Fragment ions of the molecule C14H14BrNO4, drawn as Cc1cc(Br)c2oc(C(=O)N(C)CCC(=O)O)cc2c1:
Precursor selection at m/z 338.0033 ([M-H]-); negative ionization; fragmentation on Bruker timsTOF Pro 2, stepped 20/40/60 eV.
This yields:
[78.9187]=54; [208.9610]=100; [265.9860]=33; [338.0035]=16
